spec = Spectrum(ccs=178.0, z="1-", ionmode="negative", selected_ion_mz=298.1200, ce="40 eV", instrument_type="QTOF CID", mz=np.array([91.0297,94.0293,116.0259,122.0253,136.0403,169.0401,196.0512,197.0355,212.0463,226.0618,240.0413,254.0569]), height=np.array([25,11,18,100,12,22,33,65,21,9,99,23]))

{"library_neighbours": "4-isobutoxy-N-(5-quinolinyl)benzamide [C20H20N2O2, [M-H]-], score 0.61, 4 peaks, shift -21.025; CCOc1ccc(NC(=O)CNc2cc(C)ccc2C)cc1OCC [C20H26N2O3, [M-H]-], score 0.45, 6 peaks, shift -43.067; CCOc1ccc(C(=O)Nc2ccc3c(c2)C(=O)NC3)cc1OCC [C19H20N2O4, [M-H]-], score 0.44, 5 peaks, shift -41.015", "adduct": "[M-H]-", "candidate_formulas": "C16H17N3O3 (+1.0 ppm), C12H21F3NO2P (+3.6 ppm), C13H24ClF2NS (-4.4 ppm), C16H20ClF2N (+6.8 ppm); 32 CHNOPSFCl formulas within 10 ppm", "formula": "C16H17N3O3", "smiles": "COc1ccc(NC(=O)c2cc(C#N)c[nH]2)cc1OC(C)C"}
